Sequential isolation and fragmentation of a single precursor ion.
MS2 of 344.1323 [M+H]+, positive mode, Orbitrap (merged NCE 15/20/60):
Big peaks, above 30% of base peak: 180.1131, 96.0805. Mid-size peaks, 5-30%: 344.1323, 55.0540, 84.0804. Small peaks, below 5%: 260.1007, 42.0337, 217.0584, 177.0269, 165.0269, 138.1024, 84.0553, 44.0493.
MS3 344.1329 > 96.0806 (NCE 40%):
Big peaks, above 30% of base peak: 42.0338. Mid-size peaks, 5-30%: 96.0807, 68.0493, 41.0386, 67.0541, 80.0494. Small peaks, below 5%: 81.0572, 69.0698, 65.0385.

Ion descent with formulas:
C14H17F3N5O2+ -(C8H7F3N4O2)-> C6H10N+
{"formula": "C14H16F3N5O2", "smiles": "Cc1nc(CN2CCC(Oc3nccc(C(F)(F)F)n3)CC2)no1"}
